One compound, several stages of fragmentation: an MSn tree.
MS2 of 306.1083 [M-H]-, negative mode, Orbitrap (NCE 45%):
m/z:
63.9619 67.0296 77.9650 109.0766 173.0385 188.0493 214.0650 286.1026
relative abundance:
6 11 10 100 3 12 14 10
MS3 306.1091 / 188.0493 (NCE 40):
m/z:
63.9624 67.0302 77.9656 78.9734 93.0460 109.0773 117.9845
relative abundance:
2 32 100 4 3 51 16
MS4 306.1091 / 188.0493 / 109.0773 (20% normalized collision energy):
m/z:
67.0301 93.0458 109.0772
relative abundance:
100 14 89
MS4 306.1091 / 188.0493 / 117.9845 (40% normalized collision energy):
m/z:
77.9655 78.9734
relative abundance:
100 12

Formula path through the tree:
C12H18F2N3O2S-, minus C6H8F2 gives C6H10N3O2S-, minus HNO2S gives C6H9N2-
Formula: C12H19F2N3O2S
Smiles: CC(C)n1cc(S(=O)(=O)NC2CCC(F)(F)CC2)cn1
